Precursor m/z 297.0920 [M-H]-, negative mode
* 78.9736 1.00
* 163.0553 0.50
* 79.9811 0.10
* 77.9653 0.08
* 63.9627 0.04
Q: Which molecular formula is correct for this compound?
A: C13H18N2O4S
Q: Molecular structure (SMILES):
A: CC1CCN(S(=O)(=O)NCc2ccc(C(=O)O)cc2)C1
Q: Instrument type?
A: Bruker timsTOF Pro 2
Q: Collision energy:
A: 60 eV
Q: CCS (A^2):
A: 179.9
